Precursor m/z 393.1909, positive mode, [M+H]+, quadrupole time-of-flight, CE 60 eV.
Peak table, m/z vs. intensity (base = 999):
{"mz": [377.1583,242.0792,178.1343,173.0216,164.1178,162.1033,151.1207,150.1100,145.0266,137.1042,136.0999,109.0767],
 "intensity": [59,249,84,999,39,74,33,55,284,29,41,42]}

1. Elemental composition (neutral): C20H23F3N4O
2. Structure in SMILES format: Cc1cc(N2CCN(C(=O)c3ccccc3C(F)(F)F)CC2)nc(C(C)C)n1
